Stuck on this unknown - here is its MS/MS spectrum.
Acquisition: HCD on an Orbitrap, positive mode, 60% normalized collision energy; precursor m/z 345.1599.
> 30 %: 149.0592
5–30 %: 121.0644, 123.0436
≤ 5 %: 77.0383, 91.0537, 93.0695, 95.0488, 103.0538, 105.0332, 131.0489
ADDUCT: [M+H]+
FORMULA: C19H21FN2O3
SMILES: Fc1ccc(OCC2CCN(Cc3ccc4c(c3)OCCO4)C2)nc1
